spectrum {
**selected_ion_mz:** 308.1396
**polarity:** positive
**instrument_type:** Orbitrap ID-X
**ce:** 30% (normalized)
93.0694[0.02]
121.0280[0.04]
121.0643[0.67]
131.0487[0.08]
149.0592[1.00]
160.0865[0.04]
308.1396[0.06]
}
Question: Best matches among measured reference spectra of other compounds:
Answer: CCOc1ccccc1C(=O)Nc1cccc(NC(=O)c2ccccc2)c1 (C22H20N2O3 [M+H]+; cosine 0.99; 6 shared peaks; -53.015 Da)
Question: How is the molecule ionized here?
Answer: [M+H]+
Question: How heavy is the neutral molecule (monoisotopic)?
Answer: 307.1321
Question: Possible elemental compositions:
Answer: C9H19FN7O2P (+0.4 ppm), C18H17N3O2 (+0.8 ppm), C10H18F5N3O2 (+1.3 ppm), C11H17N9S (-1.4 ppm), C8H15F2N9O2 (+2.1 ppm); 16 CHNOPSFCl formulas within 5 ppm
Question: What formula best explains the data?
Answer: C18H17N3O2
Question: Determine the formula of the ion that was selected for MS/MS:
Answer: C18H18N3O2+
Question: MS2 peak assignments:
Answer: 160.0865 C9H10N3+, 149.0592 C9H9O2+, 131.0487 C9H7O+, 121.0643 C8H9O+, 121.0280 C7H5O2+
Question: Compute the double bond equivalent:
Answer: 12
Question: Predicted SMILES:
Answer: c1(OCC)ccccc1C(=O)Nc1ccc(-c2ccn[nH]2)cc1
